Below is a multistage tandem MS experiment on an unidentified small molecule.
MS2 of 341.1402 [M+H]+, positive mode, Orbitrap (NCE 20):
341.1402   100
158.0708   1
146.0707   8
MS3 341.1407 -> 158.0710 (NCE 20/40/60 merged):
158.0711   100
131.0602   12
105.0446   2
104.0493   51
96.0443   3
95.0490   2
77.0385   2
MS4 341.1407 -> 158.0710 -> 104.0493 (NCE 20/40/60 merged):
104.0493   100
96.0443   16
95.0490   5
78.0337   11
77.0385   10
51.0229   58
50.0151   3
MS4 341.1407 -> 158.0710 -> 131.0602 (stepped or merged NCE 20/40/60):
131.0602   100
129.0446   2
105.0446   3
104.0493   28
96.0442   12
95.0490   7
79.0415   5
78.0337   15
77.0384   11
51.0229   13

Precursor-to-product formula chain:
C18H18FN4O2+ -(C9H10FNO2)-> C9H8N3+ -(C2H2N2)-> C7H6N+
C18H18FN4O2+ -(C9H10FNO2)-> C9H8N3+ -(CHN)-> C8H7N2+
Neutral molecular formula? C18H17FN4O2
Proposed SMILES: O=C(COc1ccc(F)cc1)NCCn1cc(-c2ccncc2)cn1
Compound: 2-(4-fluorophenoxy)-N-{2-[4-(pyridin-4-yl)-1H-pyrazol-1-yl]ethyl}acetamide
